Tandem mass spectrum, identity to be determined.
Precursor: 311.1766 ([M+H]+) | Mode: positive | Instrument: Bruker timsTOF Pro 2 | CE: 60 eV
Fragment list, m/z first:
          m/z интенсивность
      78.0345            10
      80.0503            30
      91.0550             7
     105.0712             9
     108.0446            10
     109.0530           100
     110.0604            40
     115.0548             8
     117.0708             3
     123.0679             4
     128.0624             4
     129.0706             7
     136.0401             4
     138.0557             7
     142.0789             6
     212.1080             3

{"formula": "C19H22N2O2", "smiles": "Cc1ccccc1C1CC(C)N(C(=O)c2ccn(C)c(=O)c2)C1"}
